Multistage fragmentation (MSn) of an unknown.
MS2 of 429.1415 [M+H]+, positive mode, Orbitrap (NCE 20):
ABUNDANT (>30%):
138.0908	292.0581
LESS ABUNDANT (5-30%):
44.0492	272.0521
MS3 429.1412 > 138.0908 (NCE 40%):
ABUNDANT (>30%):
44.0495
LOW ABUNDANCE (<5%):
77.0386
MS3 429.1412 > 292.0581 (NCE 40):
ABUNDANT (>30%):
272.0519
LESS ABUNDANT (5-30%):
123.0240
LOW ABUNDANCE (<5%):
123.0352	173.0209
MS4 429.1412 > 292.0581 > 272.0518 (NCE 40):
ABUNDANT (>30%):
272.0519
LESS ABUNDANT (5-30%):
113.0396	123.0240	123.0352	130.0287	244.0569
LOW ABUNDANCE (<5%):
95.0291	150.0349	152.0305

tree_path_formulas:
C23H20F3N2O3+ -(C15H8F3NO2)-> C8H12NO+
C23H20F3N2O3+ -(C8H11NO)-> C15H9F3NO2+ -(FH)-> C15H8F2NO2+
1. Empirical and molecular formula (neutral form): C23H19F3N2O3
2. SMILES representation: O=C(NCCOc1ccccc1)c1ccccc1NC(=O)c1ccccc1C(F)(F)F
